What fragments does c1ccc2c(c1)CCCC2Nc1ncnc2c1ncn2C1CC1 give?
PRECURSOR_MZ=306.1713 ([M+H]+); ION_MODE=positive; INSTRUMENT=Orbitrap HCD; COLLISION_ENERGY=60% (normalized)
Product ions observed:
mass <- c(41.0384, 91.0538, 116.0619, 121.0646, 122.0598, 129.0697, 131.0852, 136.0615, 159.0656, 176.0929)
relInt <- c(6, 24, 2, 3, 4, 3, 100, 34, 3, 67)
